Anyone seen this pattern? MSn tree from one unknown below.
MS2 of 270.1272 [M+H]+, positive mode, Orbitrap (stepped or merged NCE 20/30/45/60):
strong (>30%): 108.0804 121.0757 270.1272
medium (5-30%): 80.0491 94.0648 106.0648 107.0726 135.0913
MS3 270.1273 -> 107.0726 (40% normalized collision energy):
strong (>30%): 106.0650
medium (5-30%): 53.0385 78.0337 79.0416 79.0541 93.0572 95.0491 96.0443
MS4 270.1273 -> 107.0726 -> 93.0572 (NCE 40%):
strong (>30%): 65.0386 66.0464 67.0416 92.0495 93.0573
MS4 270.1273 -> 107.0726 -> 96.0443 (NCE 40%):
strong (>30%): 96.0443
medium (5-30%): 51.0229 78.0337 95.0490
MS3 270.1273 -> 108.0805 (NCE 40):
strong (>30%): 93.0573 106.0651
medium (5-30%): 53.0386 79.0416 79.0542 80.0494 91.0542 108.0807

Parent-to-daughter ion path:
C12H20N3O2S+ -(C5H11N2O2S)-> C7H9N+ -(CH2)-> C6H7N+
C12H20N3O2S+ -(C5H10N2O2S)-> C7H10N+
Q: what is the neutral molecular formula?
C12H19N3O2S
Structure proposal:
CC(c1cccnc1)N(C)S(=O)(=O)N1CCCC1
